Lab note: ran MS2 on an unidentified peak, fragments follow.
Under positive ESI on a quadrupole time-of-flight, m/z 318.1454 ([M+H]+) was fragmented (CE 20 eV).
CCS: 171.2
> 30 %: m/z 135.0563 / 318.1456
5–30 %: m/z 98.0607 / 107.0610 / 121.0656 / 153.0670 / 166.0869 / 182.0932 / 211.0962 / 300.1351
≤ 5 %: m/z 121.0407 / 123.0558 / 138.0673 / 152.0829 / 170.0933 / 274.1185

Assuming [M+H]+, subtracting the adduct gives 318.1454 - 1.0073 = 317.1381 Da for the neutral.
For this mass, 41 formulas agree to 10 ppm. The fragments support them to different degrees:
C9H19N9O2S -0.4 ppm, 100%
C16H19N3O4 +1.8 ppm, 100%
C11H20ClN7O2 +4.5 ppm, 100%
Tie-break: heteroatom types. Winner C16H19N3O4 (+1.8 ppm, RDBE 9); runner-up C9H19N9O2S needs more element kinds.
Fragment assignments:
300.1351 C16H18N3O3+, loss of water (H2O)
182.0932 C8H12N3O2+, loss of C8H8O2
153.0670 C7H9N2O2+, loss of C9H11NO2
135.0563 C7H7N2O+, loss of C9H13NO3
121.0656 C8H9O+, loss of C8H11N3O3
107.0610 C6H7N2+, loss of C10H13NO4
98.0607 C5H8NO+, loss of C11H12N2O3
Substructure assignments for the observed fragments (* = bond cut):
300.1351 *CC(NC(=O)COc1ccc(C)cc1)C(C*)Oc1cn[nH]c1
153.0670 *C1COCC1Oc1cn[nH]c1
121.0656 *COc1ccc(C)cc1
Compound: O(CC(=O)NC1COCC1Oc1cn[nH]c1)c1ccc(C)cc1; Formula: C16H19N3O4
